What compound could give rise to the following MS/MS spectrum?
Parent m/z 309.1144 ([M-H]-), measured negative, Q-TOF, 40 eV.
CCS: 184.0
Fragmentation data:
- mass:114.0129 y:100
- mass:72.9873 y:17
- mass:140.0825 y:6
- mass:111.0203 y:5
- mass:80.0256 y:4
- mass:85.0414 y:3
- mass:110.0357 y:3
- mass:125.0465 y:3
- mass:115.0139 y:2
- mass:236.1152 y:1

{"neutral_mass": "310.1212", "precursor_ion": "C12H17N6O2S-", "fragments": "114.0129 C3H4N3S-; 85.0414 C3H5N2O-; 80.0256 C3H2N3-", "formula": "C12H18N6O2S", "rdbe": "7", "groups": "urea", "smiles": "Cc1nnc(NC(=O)NC(C)c2nc(C(C)(C)C)no2)s1", "name": "1-[1-(3-tert-butyl-1,2,4-oxadiazol-5-yl)ethyl]-3-(5-methyl-1,3,4-thiadiazol-2-yl)urea"}
